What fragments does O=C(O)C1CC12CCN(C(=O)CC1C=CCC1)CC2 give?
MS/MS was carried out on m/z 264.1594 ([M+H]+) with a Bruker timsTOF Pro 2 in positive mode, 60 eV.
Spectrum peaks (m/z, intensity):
abundant: m/z 77.039, 91.055
less abundant: m/z 79.055, 81.071, 93.070, 94.066, 109.065, 136.076
